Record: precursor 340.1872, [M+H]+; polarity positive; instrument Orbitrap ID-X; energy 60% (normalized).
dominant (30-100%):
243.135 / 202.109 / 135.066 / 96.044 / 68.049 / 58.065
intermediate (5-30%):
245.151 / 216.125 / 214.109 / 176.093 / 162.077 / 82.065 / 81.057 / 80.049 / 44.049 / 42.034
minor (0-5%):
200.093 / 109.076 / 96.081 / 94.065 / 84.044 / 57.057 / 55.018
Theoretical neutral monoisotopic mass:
339.1808
PRECURSOR_FORMULA:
C17H22N7O+
Interpreted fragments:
202.109 C10H12N5+; 135.066 C6H7N4+; 96.044 C5H6NO+; 68.049 C4H6N+; 58.065 C3H8N+
Label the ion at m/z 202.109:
C10H12N5+
If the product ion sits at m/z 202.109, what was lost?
C7H10N2O
Neutral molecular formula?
C17H21N7O
Note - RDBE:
11
Which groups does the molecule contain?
tertiary amine, pyrrolidine
Canonical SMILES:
Cc1cc(CN2CC3CN(c4ccc5nnc(C)n5n4)CC3C2)on1
